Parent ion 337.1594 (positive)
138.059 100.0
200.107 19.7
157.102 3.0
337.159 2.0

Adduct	[M+H]+
Formula	C17H24N2O3S
Groups	sulfone, urea, benzene ring
Smiles	N(C)(CCS(C)(=O)=O)C(=O)NCC1CC12CCc1ccccc12
Instrument	Bruker timsTOF Pro 2
Collision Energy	20 eV
Ccs	173.2
